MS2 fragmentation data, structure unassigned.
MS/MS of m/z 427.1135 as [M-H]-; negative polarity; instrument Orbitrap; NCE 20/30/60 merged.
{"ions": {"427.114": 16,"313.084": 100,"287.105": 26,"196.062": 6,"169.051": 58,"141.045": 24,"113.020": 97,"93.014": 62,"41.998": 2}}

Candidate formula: C23H14F2N6O. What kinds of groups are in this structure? amide, benzene ring, pyridine, aryl fluoride. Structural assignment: Fc1cccc(F)c1C(=O)Nc1cccc(-c2ccc3nnc(-c4ccncc4)n3n2)c1.
